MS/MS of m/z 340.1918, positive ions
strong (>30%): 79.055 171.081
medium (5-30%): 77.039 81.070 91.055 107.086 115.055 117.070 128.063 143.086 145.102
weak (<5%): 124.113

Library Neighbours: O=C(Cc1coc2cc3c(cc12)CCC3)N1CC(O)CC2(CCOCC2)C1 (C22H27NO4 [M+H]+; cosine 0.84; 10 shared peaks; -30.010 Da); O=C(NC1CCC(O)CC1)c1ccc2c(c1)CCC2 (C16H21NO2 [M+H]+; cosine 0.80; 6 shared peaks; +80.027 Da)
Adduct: [M+H]+
Formula: C21H25NO3
Rdbe: 10
Groups: amide; alcohol; benzene ring; furan
Smiles: C(O)C1C2CCC(C2)C1NC(=O)Cc1coc2cc3c(cc12)CCC3
Instrument: Bruker timsTOF Pro 2
Collision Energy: 60 eV
Ccs: 183.3
